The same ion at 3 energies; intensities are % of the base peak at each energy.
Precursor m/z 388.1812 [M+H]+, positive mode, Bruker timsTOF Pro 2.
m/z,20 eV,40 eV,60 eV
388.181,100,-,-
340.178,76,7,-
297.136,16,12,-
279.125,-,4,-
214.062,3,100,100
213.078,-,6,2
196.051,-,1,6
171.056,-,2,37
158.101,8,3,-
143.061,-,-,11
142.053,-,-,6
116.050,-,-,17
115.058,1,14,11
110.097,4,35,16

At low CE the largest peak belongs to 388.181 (C19H26N5O2S+); by high CE, 214.062 (C11H8N3O2+) is largest.
1. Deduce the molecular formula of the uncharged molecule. C19H25N5O2S
2. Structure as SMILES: CSC1(CNC(=O)c2cc(C(N)=O)n(-c3ccccc3)n2)CCN(C)CC1
